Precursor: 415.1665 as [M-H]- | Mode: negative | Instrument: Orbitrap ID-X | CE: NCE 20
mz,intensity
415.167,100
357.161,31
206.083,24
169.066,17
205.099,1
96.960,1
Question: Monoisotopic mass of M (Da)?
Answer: 416.1736
Question: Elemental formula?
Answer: C25H24N2O4
Question: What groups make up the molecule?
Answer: amide, benzene ring, morpholine
Question: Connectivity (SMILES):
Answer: O=C(COc1ccc(-c2ccccc2)cc1)Nc1ccc(C(=O)N2CCOCC2)cc1
